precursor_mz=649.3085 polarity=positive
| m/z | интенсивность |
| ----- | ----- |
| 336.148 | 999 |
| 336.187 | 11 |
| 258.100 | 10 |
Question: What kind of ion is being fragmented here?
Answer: [2M+Na]+
Question: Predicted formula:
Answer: C18H20FN3O
Question: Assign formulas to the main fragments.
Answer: 336.148 C18H20FN3NaO+
Question: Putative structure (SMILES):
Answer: N1(C(=O)C2CC2c2cccc(F)c2)CCCC1Cn1cccn1
Question: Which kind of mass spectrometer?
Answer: Bruker timsTOF Pro 2
Question: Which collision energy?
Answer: 60 eV
Question: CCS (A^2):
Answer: 250.1
